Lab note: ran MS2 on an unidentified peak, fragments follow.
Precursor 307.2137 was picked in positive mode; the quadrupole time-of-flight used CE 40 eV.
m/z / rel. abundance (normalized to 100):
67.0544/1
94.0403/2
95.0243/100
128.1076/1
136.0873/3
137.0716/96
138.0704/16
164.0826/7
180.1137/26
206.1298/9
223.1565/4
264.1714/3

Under [M+H]+, neutral M equals 307.2137 - 1.0073 = 306.2064 Da.
Mass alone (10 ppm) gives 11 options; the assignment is C16H26N4O2, error +2.8 ppm, RDBE 6.
Sub-formulas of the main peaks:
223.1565 C11H19N4O+, loss of C5H8O
206.1298 C11H16N3O+, loss of C5H11NO
180.1137 C9H14N3O+, loss of C7H13NO
164.0826 C8H10N3O+, loss of C8H17NO
137.0716 C7H9N2O+, loss of C9H18N2O
95.0243 C4H3N2O+, loss of C12H24N2O
Substructures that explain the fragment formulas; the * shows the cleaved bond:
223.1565 *N1CCN(C(=O)c2ccn(C(C)C)n2)CC1
206.1298 *CCN(CC*)C(=O)c1ccn(C(C)C)n1
137.0716 *C(=O)c1ccn(C(C)C)n1
95.0243 *C(=O)c1ccn(*)n1
The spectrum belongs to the C16H26N4O2 compound CC(C)n1ccc(C(=O)N2CCN(C3CCOCC3)CC2)n1.
